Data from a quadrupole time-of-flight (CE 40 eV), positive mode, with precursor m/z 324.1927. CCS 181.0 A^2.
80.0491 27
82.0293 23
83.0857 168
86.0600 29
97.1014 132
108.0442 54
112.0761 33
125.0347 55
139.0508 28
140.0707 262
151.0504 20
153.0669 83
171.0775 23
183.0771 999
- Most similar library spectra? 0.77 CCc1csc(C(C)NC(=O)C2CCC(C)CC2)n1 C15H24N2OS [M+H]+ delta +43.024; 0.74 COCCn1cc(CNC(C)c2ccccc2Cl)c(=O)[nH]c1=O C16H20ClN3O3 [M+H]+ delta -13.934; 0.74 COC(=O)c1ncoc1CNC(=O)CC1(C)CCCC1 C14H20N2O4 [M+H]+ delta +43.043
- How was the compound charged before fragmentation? [M+H]+
- Composition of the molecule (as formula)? C16H25N3O4
- Write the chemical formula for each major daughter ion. 183.0771 C8H11N2O3+; 153.0669 C7H9N2O2+; 125.0347 C5H5N2O2+; 97.1014 C7H13+; 83.0857 C6H11+
- What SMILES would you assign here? COCCn1cc(CNC(=O)CC2(C)CCCC2)c(=O)[nH]c1=O
- Exam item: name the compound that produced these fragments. N-{[1-(2-methoxyethyl)-2,4-dioxo-1,2,3,4-tetrahydropyrimidin-5-yl]methyl}-2-(1-methylcyclopentyl)acetamide
